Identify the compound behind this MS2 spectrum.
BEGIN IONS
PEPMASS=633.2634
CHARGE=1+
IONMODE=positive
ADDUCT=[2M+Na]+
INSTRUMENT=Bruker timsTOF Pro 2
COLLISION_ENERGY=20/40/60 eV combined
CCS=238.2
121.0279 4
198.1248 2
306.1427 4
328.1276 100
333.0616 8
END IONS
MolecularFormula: C15H19N3O4
Proposed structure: CC(C)c1nnc(C2CN(C(=O)Cc3ccoc3)CCO2)o1
